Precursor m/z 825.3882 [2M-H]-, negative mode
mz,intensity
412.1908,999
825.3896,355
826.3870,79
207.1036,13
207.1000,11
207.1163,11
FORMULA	C20H24FN7O2
SMILES	c1cc(C2CCC(NC(=O)NC(c3nc(-c4nnc[nH]4)no3)C(C)C)C2)ccc1F
INSTRUMENT	Bruker timsTOF Pro 2
COLLISION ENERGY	20 eV
CCS	284.2
